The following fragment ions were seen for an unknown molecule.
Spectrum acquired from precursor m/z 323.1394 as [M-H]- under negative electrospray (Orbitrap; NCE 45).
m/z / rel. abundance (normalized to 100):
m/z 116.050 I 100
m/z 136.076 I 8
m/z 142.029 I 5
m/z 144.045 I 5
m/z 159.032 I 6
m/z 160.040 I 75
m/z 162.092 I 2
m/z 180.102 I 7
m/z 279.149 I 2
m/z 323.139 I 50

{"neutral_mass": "324.1474", "formula": "C19H20N2O3", "class": "Organoheterocyclic compounds > Indoles and derivatives > Indolecarboxylic acids and derivatives", "name": "dolasetron", "smiles": "O=C(OC1CC2CC3CC(C1)N2CC3=O)c1c[nH]c2ccccc12"}
